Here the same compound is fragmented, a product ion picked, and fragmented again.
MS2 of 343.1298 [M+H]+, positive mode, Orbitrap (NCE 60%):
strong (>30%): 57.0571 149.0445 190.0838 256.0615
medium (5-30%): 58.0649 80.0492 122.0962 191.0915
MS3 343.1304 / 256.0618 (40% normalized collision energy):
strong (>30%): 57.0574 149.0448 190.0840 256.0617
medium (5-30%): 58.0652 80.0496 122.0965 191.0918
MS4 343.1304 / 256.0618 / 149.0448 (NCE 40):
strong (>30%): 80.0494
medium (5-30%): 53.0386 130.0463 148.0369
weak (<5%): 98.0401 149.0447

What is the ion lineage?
C13H22F3N2O3S+, minus C4H9NO gives C9H13F3NO2S+, minus C3H7O2S gives C6H6F3N+
Write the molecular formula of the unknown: C13H21F3N2O3S. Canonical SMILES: CC(C)NC(=O)CN1CC2C(C(F)(F)F)(CCCS2(=O)=O)C1.
